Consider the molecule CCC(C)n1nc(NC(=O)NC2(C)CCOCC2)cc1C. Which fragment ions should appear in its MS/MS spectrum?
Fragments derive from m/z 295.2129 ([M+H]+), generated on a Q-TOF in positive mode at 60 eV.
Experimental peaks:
strong (>30%): 124.051 [C5H6N3O+]
medium (5-30%): 98.072 [C4H8N3+] 96.056 [C4H6N3+] 81.045 [C4H5N2+]
weak (<5%): 83.025 [C3H3N2O+] 79.054 [C6H7+]
Collision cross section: 177.1
